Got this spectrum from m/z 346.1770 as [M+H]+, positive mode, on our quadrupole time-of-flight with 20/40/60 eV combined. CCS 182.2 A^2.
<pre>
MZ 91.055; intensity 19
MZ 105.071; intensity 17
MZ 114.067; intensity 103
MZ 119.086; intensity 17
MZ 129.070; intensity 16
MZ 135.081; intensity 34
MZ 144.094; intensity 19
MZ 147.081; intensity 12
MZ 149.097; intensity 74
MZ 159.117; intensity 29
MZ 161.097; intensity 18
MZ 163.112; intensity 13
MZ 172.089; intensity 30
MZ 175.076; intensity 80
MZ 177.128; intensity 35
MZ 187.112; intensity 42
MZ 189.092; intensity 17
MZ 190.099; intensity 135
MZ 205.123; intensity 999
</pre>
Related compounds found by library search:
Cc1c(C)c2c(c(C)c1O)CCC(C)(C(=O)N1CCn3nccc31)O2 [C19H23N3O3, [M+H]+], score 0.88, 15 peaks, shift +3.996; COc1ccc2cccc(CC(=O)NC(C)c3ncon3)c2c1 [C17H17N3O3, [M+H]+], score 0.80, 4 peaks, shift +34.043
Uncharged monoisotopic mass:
345.1689
Which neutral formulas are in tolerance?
C18H23N3O4 (+2.5 ppm), C12H24N7O3P (+5.5 ppm), C18H26ClF2NO (+7.6 ppm); 48 CHNOPSFCl formulas within 10 ppm
Which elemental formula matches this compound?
C18H23N3O4
Molecular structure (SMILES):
c12c(C)c(O)c(C)c(C)c1OC(C)(C(=O)Nc1[nH]ncc1OC)CC2
